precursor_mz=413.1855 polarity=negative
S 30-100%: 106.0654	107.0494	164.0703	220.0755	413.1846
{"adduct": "[M-H]-", "neutral_mass": "414.1943", "candidate_formulas": "C12H31N8O4PS (+0.3 ppm), C19H31FN4OS2 (+1.1 ppm), C13H28ClF5N6O (-1.3 ppm), C26H26N2O3 (-3.8 ppm), C11H30N10O3S2 (-3.9 ppm); 57 CHNOPSFCl formulas within 5 ppm", "formula": "C26H26N2O3", "fragments": "164.0703 C9H10NO2-; 107.0494 C7H7O-; 106.0654 C7H8N-", "groups": "amide; methoxy; benzene ring; indole", "name": "N-[2-(1H-indol-3-yl)-2-(4-methoxyphenyl)ethyl]-2-(2-methylphenoxy)acetamide", "smiles": "COc1ccc(C(CNC(=O)COc2ccccc2C)c2c[nH]c3ccccc23)cc1", "instrument": "Orbitrap ID-X", "collision_energy": "merged NCE 20/30/60"}
